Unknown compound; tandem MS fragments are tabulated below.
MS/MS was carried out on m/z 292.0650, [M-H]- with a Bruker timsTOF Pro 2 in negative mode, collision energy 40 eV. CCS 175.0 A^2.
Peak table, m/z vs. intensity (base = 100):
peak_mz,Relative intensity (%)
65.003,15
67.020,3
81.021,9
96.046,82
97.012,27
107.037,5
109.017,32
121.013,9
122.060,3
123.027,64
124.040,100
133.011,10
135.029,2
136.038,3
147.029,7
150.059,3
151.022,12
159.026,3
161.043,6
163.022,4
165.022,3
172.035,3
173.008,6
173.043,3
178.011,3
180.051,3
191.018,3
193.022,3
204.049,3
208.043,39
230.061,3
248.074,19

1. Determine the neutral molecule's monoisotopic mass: 293.0722
2. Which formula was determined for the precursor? C14H14NO4S-
3. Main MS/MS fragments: 124.040 C6H6NO2-, 123.027 C7H7S-, 109.017 C5H3NO2-, 97.012 C5H5S-, 96.046 C5H6NO-
4. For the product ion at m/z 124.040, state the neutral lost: C8H8O2S
5. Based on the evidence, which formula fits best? C14H15NO4S
6. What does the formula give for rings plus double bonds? 8
7. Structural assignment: CC(Cc1ccsc1)N(C)C(=O)c1cc(C(=O)O)co1
